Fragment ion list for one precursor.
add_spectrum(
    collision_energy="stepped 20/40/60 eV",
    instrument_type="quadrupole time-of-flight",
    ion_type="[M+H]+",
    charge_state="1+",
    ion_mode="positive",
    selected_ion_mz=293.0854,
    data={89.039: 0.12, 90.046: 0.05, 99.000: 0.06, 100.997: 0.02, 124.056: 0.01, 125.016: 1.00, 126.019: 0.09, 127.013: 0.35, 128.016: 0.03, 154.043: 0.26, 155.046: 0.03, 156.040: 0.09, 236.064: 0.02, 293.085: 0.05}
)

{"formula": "C15H14ClFN2O", "smiles": "c1cc(F)ccc1NC(=O)CNCc1ccccc1Cl", "name": "2-{[(2-chlorophenyl)methyl]amino}-N-(4-fluorophenyl)acetamide"}
